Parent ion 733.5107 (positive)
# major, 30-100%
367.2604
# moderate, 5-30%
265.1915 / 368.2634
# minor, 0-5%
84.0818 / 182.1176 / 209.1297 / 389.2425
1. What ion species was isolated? [2M+H]+
2. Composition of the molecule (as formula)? C20H34N2O4
3. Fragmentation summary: 367.2604 C20H35N2O4+, 265.1915 C15H25N2O2+, 182.1176 C10H16NO2+
4. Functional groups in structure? amide, lactam, piperidine
5. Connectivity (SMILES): CC(C)CC1CC(C(=O)N2CCC(OCC3CCCO3)CC2)CC(=O)N1
6. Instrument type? Bruker timsTOF Pro 2
7. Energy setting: 20/40/60 eV combined
8. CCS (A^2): 280.2
